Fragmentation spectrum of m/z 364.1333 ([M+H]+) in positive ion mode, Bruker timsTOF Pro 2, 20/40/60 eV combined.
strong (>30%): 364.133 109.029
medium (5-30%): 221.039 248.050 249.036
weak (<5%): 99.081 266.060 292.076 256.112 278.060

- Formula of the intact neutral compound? C17H21N3O4S
- Any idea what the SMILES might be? Cc1occc1C(=O)Nc1nc(CC(=O)NC(C)C2CCOC2)cs1
